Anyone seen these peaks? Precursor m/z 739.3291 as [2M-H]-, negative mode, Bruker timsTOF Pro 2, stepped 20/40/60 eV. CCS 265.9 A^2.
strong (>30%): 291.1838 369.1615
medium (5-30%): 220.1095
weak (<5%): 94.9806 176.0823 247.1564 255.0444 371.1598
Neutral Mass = 370.1675
Formula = C16H26N4O4S
Smiles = CC1Cc2c(C(=O)N3CCN(S(C)(=O)=O)CC3(C)C)n[nH]c2C(C)O1
